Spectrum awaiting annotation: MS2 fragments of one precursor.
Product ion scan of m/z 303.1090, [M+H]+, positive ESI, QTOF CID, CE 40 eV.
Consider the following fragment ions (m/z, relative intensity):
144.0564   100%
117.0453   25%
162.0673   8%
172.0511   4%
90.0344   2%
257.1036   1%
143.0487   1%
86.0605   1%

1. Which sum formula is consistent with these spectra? C14H14N4O4
2. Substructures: carboxylic acid; amide; pyridine; morpholine; pyrazole
3. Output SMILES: O=C(O)C1CN(C(=O)c2cccc(-n3cccn3)n2)CCO1
